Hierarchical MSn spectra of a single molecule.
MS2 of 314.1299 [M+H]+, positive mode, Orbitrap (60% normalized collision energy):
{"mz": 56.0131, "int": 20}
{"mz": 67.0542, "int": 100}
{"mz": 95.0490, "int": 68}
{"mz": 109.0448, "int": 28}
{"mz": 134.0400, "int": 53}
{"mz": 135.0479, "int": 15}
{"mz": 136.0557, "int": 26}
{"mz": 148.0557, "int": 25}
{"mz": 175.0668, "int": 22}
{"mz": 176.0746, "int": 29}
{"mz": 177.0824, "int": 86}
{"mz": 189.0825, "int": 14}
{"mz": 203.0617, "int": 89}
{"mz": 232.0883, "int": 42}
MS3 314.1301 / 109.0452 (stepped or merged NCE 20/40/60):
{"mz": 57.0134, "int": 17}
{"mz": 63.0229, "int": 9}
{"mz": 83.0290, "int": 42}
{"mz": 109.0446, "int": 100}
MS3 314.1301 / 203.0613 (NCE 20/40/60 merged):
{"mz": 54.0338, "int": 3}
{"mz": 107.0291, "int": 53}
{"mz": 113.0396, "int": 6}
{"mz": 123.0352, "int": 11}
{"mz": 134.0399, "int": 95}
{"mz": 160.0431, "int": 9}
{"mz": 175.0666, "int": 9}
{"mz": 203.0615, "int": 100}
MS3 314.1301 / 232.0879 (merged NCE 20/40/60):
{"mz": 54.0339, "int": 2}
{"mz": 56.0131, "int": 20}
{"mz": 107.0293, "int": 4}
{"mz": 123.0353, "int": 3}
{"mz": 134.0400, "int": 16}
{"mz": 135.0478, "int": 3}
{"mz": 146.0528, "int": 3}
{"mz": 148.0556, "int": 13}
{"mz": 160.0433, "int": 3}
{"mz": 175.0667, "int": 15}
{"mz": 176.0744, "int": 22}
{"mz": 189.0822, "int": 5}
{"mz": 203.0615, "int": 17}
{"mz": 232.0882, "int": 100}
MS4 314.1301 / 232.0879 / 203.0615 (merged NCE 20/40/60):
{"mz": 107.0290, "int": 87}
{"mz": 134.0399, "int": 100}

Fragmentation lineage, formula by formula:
C17H17FN3O2+, minus C6H9NO gives C11H8FN2O+
C17H17FN3O2+, minus C5H6O gives C12H11FN3O+, minus CH3N gives C11H8FN2O+
- Elemental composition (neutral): C17H16FN3O2
- Suggested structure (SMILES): Cn1nc(-c2ccc(F)cc2)cc1C(=O)NCCc1ccoc1
